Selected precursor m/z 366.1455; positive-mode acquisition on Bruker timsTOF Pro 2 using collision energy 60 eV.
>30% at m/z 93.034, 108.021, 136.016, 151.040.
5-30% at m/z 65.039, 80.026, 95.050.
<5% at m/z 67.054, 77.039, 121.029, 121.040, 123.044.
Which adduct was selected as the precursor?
[M+H]+
State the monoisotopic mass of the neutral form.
365.1376
Molecular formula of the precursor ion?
C20H20N3O4+
Base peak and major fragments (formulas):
151.040 C8H7O3+, 93.034 C6H5O+, 65.039 C5H5+
What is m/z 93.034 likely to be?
C6H5O+
Q: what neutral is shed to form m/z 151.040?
C12H13N3O
Which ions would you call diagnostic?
77.039 = phenyl
Which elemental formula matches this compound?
C20H19N3O4
Degree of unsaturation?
13
List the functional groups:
amide, phenol, methoxy, benzene ring
Structure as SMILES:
COc1ccc(O)cc1C(=O)N1Cc2ccccc2CC1c1nnc(C)o1
